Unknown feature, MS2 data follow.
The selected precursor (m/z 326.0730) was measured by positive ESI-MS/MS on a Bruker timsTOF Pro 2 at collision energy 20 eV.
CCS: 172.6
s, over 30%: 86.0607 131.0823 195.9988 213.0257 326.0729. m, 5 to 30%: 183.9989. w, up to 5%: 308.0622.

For [M+H]+ the neutral molecule weighs 326.0730 - 1.0073 = 325.0657.
At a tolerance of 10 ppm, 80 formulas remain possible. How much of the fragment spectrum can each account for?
C9H13F2N5O4S +0.3 ppm, 100%
C11H11N5O7 -0.4 ppm, 100%
C14H16ClN3O2S +1.7 ppm, 100%
C12H15N5O2S2 -3.1 ppm, 100%
Fragment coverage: C14H16ClN3O2S equals C11H11N5O7. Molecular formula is C14H16ClN3O2S (+1.7 ppm, RDBE 8).
Product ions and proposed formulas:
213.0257 C9H10ClN2S+, loss of C5H7NO2
195.9988 C9H7ClNS+, loss of C5H10N2O2
183.9989 C8H7ClNS+, loss of C6H10N2O2
131.0823 C5H11N2O2+, loss of C9H6ClNS
86.0607 C4H8NO+, loss of C10H9ClN2OS
Fragment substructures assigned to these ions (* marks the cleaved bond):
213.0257 *NCCc1nc2cc(Cl)ccc2s1
195.9988 *CCc1nc2cc(Cl)ccc2s1
183.9989 *Cc1nc2cc(Cl)ccc2s1
131.0823 *NC(=O)C1CC(O)CN1
Structure: O=C(NCCc1nc2cc(Cl)ccc2s1)C1CC(O)CN1 (C14H16ClN3O2S).
